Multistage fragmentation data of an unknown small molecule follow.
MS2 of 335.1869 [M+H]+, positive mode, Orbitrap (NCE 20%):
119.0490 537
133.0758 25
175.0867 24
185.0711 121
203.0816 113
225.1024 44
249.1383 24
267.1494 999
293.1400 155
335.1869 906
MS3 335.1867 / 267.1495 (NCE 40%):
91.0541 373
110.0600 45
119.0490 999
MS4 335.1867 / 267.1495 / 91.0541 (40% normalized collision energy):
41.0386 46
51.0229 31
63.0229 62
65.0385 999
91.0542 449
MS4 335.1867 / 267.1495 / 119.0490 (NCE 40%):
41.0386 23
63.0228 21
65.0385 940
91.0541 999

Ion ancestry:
C20H23N4O+, minus C3H4N2 gives C17H19N2O+, minus C10H12N2O gives C7H7+
C20H23N4O+, minus C3H4N2 gives C17H19N2O+, minus C9H12N2 gives C8H7O+
Question: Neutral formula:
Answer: C20H22N4O
Question: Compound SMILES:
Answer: CC(C)N(Cc1ccccn1)C(=O)c1cccc(Cn2ccnc2)c1
